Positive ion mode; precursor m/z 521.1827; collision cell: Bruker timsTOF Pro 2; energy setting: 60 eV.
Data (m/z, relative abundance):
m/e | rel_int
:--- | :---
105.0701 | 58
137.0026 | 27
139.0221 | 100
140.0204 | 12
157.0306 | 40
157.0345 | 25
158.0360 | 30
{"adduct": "[2M+H]+", "precursor_ion": "C30H33O4S2+", "formula": "C15H16O2S", "rdbe": "8", "smiles": "Cc1ccccc1S(=O)(=O)C(C)c1ccccc1", "name": "1-methyl-2-(1-phenylethanesulfonyl)benzene"}
